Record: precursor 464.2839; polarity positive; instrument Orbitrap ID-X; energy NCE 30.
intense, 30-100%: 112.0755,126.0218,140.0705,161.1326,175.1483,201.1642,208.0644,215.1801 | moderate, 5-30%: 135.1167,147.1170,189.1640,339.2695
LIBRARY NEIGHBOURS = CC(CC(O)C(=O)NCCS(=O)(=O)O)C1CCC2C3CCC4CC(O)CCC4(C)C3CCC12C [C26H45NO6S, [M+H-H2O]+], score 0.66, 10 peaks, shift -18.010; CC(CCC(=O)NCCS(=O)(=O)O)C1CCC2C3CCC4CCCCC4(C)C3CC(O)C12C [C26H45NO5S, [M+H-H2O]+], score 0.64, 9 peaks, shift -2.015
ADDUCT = [M+H-2H2O]+
CANDIDATE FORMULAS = C25H43FN3O4P (+0.5 ppm), C26H45NO6S (+2.0 ppm), C25H46N3O3PS (-4.0 ppm); 52 CHNOPSFCl formulas within 5 ppm
FORMULA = C26H45NO6S
FRAGMENTS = 215.1801 C16H23+; 201.1642 C15H21+; 126.0218 C2H8NO3S+
CLASS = Steroids and steroid derivatives / Bile acids, alcohols and derivatives
SMILES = CC(CCC(=O)NCCS(=O)(=O)O)C1CCC2C3C(O)CC4CC(O)CCC4(C)C3CCC12C
MAIN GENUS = Homo
